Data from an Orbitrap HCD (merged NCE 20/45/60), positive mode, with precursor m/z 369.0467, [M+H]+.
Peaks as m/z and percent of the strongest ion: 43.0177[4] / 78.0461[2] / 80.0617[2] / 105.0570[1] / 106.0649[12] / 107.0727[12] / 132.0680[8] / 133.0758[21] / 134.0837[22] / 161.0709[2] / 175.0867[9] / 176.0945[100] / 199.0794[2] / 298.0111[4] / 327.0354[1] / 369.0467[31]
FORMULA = C16H14ClFN2O3S
SMILES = CC(=O)N1Cc2ccc(NS(=O)(=O)c3cc(F)cc(Cl)c3)cc2C1
